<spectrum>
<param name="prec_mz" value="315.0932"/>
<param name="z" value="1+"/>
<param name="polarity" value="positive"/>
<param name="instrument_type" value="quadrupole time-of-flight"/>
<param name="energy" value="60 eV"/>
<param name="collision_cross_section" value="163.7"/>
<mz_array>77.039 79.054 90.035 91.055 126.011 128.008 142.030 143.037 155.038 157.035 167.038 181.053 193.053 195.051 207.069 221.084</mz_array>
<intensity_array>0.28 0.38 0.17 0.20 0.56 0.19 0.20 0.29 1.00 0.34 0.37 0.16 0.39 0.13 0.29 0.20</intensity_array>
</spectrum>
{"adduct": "[M+H]+", "precursor_ion": "C14H20ClN2O2S+", "formula": "C14H19ClN2O2S", "rdbe": "6", "groups": "sulfone, pyridine, piperidine, aryl chloride", "smiles": "Cc1ccnc(N2CCCC3(CCS(=O)(=O)C3)C2)c1Cl"}
